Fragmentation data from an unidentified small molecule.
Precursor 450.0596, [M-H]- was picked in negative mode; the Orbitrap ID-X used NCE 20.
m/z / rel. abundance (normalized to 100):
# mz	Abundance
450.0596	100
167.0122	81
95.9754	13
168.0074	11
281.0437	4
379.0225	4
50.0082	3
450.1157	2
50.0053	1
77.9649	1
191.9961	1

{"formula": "C13H18ClN7O7S", "smiles": "CC(N)C(=O)NS(=O)(=O)OCC1OC(n2cnc3c(N)nc(Cl)nc32)C(O)C1O", "name": "Ascamycin", "main_family": "Streptomycetaceae"}
